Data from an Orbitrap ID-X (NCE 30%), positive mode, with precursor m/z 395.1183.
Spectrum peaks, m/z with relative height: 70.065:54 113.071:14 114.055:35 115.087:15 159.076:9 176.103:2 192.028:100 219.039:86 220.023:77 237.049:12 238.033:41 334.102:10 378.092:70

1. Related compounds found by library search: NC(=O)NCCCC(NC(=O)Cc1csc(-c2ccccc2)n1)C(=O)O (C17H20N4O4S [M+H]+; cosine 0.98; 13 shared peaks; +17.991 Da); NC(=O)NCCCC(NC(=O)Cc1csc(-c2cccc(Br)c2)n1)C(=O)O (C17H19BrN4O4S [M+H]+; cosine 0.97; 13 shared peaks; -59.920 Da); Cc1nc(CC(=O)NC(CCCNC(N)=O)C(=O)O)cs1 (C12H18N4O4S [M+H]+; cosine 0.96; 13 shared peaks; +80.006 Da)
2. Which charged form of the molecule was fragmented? [M+H]+
3. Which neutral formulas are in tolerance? C17H19FN4O4S (-0.2 ppm), C15H13F3N8O2 (-0.8 ppm), C23H14F4N2 (+4.3 ppm); 93 CHNOPSFCl formulas within 5 ppm
4. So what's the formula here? C17H19FN4O4S
5. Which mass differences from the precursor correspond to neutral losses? H3N (ammonia) to 378.092
6. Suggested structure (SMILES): C(=O)(Cc1csc(-c2ccccc2F)n1)NC(CCCNC(N)=O)C(=O)O
